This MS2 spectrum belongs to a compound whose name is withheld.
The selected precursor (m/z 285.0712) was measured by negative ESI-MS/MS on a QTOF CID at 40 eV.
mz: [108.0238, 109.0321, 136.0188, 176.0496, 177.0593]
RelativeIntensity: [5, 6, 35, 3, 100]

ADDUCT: [M-H]-
FORMULA: C12H15FN2O3S
SMILES: CN(C)S(=O)(=O)c1cc(NC(=O)C2CC2)ccc1F
